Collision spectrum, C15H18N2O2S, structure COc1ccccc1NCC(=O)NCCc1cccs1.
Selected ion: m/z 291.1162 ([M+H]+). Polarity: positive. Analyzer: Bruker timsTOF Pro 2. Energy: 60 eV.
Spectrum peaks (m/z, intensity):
minor, <5%: 93.034; 106.066; 108.045; 136.076
moderate, 5-30%: 77.039; 93.058
major, >30%: 120.045; 121.052
